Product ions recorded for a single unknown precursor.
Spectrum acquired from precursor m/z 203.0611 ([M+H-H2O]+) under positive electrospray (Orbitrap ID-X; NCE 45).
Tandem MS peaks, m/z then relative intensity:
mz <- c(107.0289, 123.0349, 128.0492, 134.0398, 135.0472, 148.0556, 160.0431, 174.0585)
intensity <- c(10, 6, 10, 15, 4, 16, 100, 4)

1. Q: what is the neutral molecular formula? C11H9FN2O2
2. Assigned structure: Cc1cc(C(=O)O)nn1-c1cccc(F)c1
